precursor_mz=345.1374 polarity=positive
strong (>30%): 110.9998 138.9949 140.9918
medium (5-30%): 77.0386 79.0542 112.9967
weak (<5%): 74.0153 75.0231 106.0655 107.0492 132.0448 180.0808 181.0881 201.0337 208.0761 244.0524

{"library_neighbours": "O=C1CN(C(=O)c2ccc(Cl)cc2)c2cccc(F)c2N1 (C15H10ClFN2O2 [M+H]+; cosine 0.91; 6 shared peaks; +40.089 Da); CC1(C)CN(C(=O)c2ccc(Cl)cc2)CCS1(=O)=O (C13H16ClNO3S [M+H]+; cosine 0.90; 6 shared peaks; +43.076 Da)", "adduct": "[M+H]+", "candidate_formulas": "C19H21ClN2O2 (+2.8 ppm), C10H25N4O5PS (+5.2 ppm), C14H22Cl2N6 (+5.3 ppm), C13H21F4N2O2P (+7.1 ppm); 72 CHNOPSFCl formulas within 10 ppm", "formula": "C19H21ClN2O2", "precursor_ion": "C19H22ClN2O2+", "fragments": "244.0524 C14H11ClNO+; 180.0808 C13H10N+; 138.9949 C7H4ClO+; 110.9998 C6H4Cl+; 79.0542 C6H7+; 77.0386 C6H5+; 75.0231 C6H3+", "name": "5-(2-chlorobenzamido)-N,2-dimethyl-N-(propan-2-yl)benzamide", "smiles": "Cc1ccc(NC(=O)c2ccccc2Cl)cc1C(=O)N(C)C(C)C", "instrument": "Bruker timsTOF Pro 2", "collision_energy": "60 eV", "ccs": "185.8"}
